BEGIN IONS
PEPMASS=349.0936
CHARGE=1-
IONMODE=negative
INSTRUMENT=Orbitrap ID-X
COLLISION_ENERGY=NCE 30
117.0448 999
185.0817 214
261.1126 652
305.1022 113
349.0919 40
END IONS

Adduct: [M-H]-
Candidate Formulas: C18H14N4O4 (-1.8 ppm), C10H16ClFN8O3 (-2.6 ppm), C9H13F3N10S (+3.2 ppm), C12H19ClN4O6 (+4.5 ppm); 51 CHNOPSFCl formulas within 5 ppm
Formula: C18H14N4O4
Neutral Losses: CO2 (carbon dioxide) to 305.1022
Rdbe: 14
Smiles: O=C(O)c1cccc(Nc2ccnc(Nc3cccc(C(=O)O)c3)n2)c1
